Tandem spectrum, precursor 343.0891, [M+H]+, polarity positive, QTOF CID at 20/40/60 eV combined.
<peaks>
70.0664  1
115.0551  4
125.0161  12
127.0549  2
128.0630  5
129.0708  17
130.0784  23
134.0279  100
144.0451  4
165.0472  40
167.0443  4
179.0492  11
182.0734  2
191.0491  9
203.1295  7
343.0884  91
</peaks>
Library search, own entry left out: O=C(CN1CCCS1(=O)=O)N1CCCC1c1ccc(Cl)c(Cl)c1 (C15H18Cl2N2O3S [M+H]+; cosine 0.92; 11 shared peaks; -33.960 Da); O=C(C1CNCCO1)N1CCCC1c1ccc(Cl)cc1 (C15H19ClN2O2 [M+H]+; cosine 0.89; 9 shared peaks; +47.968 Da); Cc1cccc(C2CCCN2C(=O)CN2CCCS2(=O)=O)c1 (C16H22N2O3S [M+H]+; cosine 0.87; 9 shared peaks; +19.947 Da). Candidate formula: C15H19ClN2O3S. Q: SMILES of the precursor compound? O=C(CN1CCCS1(=O)=O)N1CCCC1c1ccc(Cl)cc1.
